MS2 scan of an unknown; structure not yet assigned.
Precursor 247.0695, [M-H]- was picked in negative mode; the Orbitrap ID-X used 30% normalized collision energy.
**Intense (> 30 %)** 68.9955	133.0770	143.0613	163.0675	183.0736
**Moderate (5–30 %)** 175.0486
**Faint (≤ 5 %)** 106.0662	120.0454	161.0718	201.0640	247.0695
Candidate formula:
C10H11F3N2O2
Assigned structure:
CC(C(=O)O)n1nc(C(F)(F)F)c2c1CCC2
